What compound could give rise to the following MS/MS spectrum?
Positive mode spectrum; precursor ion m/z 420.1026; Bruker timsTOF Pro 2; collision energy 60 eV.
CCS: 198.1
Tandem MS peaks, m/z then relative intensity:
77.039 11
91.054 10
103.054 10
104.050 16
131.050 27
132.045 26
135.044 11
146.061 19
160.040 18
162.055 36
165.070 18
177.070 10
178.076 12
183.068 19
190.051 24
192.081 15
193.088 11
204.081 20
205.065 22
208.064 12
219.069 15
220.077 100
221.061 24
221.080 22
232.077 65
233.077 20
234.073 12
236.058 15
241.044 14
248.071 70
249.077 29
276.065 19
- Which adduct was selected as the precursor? [M+H]+
- Suggest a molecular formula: C22H17N3O4S
- Compound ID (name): methyl 3-{3-[(pyrimidin-2-ylsulfanyl)methyl]-1-benzofuran-2-amido}benzoate
- Propose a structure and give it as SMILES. COC(=O)c1cccc(NC(=O)c2oc3ccccc3c2CSc2ncccn2)c1
